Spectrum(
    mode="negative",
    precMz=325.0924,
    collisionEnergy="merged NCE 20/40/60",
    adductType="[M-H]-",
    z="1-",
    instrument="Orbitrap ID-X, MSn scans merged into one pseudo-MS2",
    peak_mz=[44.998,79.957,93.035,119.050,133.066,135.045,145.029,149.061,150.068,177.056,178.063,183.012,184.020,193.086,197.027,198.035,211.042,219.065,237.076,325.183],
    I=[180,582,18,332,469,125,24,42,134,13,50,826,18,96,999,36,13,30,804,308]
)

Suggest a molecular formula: C15H18O8. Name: Secodihydro-hydramicromelin B. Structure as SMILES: COc1cc(O)c(CCC(=O)O)cc1C1OC(=O)C(C)(O)C1O.
